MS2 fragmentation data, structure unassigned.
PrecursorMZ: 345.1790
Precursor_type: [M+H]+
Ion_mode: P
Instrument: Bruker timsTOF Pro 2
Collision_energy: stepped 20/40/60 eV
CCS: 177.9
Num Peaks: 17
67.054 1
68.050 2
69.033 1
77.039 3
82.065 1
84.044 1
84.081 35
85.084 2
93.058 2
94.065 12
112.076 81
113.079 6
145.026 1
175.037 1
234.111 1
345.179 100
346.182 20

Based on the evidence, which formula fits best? C17H23F3N2O2. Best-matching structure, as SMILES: C1(C(=O)NCC(CC)Oc2cccc(C(F)(F)F)c2)CCNCC1. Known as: N-{2-[3-(trifluoromethyl)phenoxy]butyl}piperidine-4-carboxamide.
